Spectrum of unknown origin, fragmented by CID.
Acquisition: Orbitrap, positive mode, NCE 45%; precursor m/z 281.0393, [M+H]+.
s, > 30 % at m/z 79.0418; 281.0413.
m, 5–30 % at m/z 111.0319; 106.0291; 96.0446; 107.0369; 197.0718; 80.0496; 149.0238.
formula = C12H9FN2O3S
groups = amide; benzene ring; pyridine
smiles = O=C(Nc1ccc(S(=O)(=O)F)cc1)c1ccncc1
